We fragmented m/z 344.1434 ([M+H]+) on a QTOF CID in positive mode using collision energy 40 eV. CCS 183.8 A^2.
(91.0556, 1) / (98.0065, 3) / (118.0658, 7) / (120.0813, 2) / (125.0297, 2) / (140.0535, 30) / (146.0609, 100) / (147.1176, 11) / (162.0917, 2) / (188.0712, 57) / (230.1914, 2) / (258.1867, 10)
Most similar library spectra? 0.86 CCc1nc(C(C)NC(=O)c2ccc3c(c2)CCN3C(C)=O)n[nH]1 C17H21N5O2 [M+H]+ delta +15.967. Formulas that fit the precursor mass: C12H20F3N3O5 (+1.8 ppm), C18H21N3O2S (+2.0 ppm), C15H23Cl2N5 (+9.0 ppm), C14H17N9S (+9.8 ppm); 60 CHNOPSFCl formulas within 10 ppm. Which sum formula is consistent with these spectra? C18H21N3O2S. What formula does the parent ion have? C18H22N3O2S+. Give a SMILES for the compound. CCC(C)(NC(=O)c1ccc2c(c1)CCN2C(C)=O)c1nccs1.
